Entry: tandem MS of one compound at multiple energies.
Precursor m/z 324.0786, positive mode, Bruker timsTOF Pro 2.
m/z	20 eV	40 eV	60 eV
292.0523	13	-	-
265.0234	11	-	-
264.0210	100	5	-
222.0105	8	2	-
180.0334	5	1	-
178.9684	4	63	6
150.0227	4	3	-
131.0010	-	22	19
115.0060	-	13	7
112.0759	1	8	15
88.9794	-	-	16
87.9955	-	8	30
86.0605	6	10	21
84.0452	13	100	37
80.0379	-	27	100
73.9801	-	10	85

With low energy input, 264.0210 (C8H11ClN3O3S+) is the prominent product ion; with high energy input, 80.0379 (C4H4N2+) is.
Precursor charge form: [M+H]+. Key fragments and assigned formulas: 292.0523 C10H15ClN3O3S+, 264.0210 C8H11ClN3O3S+, 178.9684 C4H4ClN2O2S+, 112.0759 C6H10NO+, 86.0605 C4H8NO+, 84.0452 C4H6NO+, 80.0379 C4H4N2+. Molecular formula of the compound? C11H18ClN3O4S. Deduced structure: COCCC1COCCN1S(=O)(=O)c1c(Cl)cnn1C. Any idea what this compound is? 4-[(4-chloro-1-methyl-1H-pyrazol-5-yl)sulfonyl]-3-(2-methoxyethyl)morpholine.
